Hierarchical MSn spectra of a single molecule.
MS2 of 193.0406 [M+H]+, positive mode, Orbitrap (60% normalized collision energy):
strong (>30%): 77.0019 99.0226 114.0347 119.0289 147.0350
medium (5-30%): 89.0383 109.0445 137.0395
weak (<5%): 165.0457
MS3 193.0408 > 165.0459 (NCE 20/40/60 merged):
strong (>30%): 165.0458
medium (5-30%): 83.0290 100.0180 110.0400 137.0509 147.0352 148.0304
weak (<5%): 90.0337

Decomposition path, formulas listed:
C9H6FN2O2+ -(CO)-> C8H6FN2O+
Formula	C9H5FN2O2
Smiles	O=C(O)c1cc2ccc(F)cc2nn1
